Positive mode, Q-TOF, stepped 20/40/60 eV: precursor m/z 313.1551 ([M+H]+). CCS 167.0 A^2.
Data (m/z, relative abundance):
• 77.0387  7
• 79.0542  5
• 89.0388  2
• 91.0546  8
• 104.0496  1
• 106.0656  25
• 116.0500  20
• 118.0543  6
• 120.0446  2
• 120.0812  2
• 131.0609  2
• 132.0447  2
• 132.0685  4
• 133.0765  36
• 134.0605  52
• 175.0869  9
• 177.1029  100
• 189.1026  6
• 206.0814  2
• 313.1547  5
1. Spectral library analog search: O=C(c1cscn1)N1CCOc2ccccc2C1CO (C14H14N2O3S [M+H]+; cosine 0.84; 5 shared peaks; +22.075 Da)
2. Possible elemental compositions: C18H20N2O3 (+1.4 ppm), C8H18F2N8O3 (+2.7 ppm), C18H20F4 (-7.3 ppm); 37 CHNOPSFCl formulas within 10 ppm
3. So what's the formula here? C18H20N2O3
4. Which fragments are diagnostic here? 91.0546 = benzyl/tropylium, 77.0387 = phenyl
5. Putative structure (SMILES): CNc1ccccc1C(=O)N1CCOc2cc(OC)ccc2C1
